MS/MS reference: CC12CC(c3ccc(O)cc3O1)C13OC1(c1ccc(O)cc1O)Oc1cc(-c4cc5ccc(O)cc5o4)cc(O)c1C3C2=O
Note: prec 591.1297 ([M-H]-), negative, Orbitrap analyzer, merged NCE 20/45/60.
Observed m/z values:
(65.0390, 9); (67.0183, 5); (109.0289, 100); (136.0159, 5); (293.0447, 21); (344.0681, 4); (345.0762, 4); (372.0632, 15); (373.0711, 32); (463.0821, 4); (481.0927, 22); (591.1305, 39)
